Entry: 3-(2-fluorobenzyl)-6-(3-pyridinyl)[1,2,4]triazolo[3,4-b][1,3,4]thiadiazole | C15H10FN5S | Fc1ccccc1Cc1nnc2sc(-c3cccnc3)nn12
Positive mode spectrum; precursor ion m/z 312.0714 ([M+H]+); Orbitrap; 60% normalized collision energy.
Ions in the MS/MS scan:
# over 30%
109.0444 [C7H6F+] / 122.0055
# 5 to 30%
78.0334 [C5H4N+] / 83.9899 / 96.0440 / 118.0396 / 119.0474 / 136.0552
# up to 5%
51.0227 / 64.0178 / 92.0365 / 105.0443 / 135.0474
